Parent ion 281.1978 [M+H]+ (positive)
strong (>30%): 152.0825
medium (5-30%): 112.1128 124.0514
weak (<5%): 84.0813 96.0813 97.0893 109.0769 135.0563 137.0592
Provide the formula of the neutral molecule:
C14H24N4O2
Assign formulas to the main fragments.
152.0825 C7H10N3O+; 137.0592 C8H9O2+; 124.0514 C5H6N3O+; 112.1128 C7H14N+; 97.0893 C6H11N+; 84.0813 C5H10N+
Elucidated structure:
OC(C)(C)C1CCCN1C(=O)Nc1cn(C)nc1CC
Instrument:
Bruker timsTOF Pro 2
Collision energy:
40 eV
Collision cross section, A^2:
170.2
